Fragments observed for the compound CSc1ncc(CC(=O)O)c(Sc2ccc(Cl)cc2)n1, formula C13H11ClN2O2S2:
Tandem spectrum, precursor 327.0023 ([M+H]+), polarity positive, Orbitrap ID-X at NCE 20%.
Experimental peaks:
155.0270 29
280.9970 85
327.0022 999
